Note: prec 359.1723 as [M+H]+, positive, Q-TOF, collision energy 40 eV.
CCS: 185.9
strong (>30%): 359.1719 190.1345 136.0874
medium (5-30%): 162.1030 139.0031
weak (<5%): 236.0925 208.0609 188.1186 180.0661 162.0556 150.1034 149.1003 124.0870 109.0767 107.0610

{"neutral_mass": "358.1641", "formula": "C18H22N4O4", "fragments": "190.1345 C11H16N3+, 162.1030 C9H12N3+, 139.0031 C6H3O4+, 136.0874 C7H10N3+, 107.0610 C6H7N2+", "smiles": "Cc1cc(N2CCC(N(C)C(=O)c3ccc(C(=O)O)o3)CC2)nc(C)n1", "name": "5-{[1-(2,6-dimethylpyrimidin-4-yl)piperidin-4-yl](methyl)carbamoyl}furan-2-carboxylic acid"}
